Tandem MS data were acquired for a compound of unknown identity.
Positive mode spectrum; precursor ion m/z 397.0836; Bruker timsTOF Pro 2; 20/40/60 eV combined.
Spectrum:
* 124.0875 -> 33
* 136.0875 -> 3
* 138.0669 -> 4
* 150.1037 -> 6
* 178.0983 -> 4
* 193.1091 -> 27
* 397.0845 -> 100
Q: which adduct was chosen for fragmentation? [M+H]+. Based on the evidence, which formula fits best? C17H18Cl2N4O3. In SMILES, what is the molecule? O=C(COc1cc(Cl)cc(Cl)c1)NC1CCN(c2cc(C)nn2C)C1=O. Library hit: 2-(3,5-dichlorophenoxy)-N-[1-(1,3-dimethyl-1H-pyrazol-5-yl)-2-oxopyrrolidin-3-yl]acetamide.
